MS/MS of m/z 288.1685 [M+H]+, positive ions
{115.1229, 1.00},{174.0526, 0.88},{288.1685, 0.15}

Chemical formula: C14H20F3N3. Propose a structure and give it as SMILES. CCN1CCN(Cc2ccc(N)cc2C(F)(F)F)CC1. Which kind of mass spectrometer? Orbitrap ID-X. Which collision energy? NCE 20%.
